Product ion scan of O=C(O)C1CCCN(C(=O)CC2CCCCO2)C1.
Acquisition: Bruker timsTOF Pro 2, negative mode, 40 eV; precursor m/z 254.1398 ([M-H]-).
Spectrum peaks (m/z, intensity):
- above 30% of base peak: 128.0713 [C6H10NO2-] 210.1482 [C12H20NO2-]
- 5-30%: 142.0878 [C7H12NO2-] 180.1374 [C11H18NO-]
